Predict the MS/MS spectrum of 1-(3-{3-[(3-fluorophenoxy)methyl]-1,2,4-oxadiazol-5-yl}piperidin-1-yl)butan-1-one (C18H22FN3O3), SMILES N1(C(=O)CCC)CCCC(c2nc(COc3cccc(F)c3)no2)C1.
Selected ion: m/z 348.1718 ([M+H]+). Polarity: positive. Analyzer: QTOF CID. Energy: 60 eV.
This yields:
Mass | 84.081 | 95.029 | 97.045 | 112.076 | 122.040 | 125.040 | 138.035 | 150.035
abundance | 1000 | 759 | 247 | 208 | 266 | 130 | 135 | 525
ion | C5H10N+ | C6H4F+ | C6H6F+ | C6H10NO+ | - | C7H6FO+ | - | -
Ion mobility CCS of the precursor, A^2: 175.7
